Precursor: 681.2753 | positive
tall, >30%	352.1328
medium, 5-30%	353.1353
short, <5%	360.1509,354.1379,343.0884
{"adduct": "[2M+Na]+", "formula": "C19H20FNO3", "instrument": "Bruker timsTOF Pro 2", "collision_energy": "40 eV", "ccs": "249.1"}
